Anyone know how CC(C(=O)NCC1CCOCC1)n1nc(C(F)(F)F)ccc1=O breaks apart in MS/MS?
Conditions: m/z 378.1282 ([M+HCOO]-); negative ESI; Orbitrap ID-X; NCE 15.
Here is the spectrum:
[44.9976, 100%]
[191.0431, 24%]
[310.0308, 39%]
[332.1229, 13%]
[334.1384, 4%]
